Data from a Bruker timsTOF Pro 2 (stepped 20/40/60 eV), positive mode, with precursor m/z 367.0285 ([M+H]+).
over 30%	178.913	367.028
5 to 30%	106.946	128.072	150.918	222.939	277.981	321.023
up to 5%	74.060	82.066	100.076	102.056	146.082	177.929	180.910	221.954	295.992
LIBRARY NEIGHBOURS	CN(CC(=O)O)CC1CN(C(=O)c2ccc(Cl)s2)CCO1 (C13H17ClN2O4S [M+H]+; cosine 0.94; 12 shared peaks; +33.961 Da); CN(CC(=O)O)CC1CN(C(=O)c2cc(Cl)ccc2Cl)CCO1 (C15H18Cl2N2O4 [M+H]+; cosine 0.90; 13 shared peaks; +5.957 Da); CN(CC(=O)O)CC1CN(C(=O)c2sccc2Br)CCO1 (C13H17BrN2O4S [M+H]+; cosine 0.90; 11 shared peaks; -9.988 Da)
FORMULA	C13H16Cl2N2O4S
GROUPS	carboxylic acid; amide; tertiary amine; morpholine; thiophene; aryl chloride
SMILES	CN(CC(=O)O)CC1CN(C(=O)c2cc(Cl)sc2Cl)CCO1
NAME	2-({[4-(2,5-dichlorothiophene-3-carbonyl)morpholin-2-yl]methyl}(methyl)amino)acetic acid
